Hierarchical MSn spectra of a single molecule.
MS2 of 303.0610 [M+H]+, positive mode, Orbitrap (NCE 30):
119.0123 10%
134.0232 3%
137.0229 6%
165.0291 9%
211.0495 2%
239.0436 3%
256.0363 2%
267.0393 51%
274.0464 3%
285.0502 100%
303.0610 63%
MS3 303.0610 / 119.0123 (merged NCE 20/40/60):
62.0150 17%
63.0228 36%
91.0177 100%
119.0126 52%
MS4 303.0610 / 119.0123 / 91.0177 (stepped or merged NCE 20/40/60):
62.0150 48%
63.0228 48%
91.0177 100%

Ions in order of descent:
C14H11N2O6+, minus C7H8N2O4 gives C7H3O2+, minus CO gives C6H3O+
Question: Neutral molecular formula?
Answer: C14H10N2O6
Question: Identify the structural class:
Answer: Organoheterocyclic compounds / Azobenzenes
Question: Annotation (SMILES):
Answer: O=C(O)c1cc(N=Nc2ccc(O)c(C(=O)O)c2)ccc1O
Question: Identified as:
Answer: Olsalazine
